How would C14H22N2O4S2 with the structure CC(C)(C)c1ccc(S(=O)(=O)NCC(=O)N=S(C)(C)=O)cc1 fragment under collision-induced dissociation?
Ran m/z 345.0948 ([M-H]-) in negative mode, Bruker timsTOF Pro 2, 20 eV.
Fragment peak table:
strong (>30%): 197.0643 345.0950
medium (5-30%): 268.1015 269.0972
